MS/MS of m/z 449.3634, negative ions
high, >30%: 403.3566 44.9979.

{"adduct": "[M+HCOO]-", "neutral_mass": "404.3654", "formula": "C27H48O2", "fragments": "403.3566 C27H47O2-", "rdbe": "4", "class": "Benzenoids > Phenols > Benzenediols", "np_class": "Polyketides > Aromatic polyketides > Catechols with side chains", "smiles": "CCCCCCCCCCCCCCCCCCCCCc1cc(O)cc(O)c1", "name": "5-henicosylbenzene-1,3-diol", "main_family": "Poaceae", "instrument": "Orbitrap ID-X", "collision_energy": "merged NCE 15/20/60"}
